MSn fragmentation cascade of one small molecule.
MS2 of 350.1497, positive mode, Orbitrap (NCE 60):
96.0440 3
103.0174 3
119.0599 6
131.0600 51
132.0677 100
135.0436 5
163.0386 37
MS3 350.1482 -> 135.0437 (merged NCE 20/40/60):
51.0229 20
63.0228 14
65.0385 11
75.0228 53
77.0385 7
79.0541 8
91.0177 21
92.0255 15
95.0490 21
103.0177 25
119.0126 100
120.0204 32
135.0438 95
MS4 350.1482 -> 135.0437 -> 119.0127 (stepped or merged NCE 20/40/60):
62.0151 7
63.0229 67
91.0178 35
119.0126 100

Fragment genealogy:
C20H20N3O3+ -(C12H13N3O)-> C8H7O2+ -(CH4)-> C7H3O2+
- Which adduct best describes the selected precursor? [M+H]+
- Molecular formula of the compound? C20H19N3O3
- Elucidated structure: COC(=O)c1ccc(C(=O)N(Cc2cnc3ccccn23)C2CC2)cc1
